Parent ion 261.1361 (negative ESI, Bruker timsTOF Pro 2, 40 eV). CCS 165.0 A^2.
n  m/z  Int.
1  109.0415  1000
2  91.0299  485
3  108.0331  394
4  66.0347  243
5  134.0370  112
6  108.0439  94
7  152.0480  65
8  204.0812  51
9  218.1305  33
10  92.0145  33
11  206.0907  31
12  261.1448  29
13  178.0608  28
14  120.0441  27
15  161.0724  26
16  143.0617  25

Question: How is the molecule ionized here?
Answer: [M-H]-
Question: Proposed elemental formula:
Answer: C13H18N4O2
Question: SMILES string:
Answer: NC(=O)c1ccc(C(=O)NC2(C3CCNC3)CC2)[nH]1
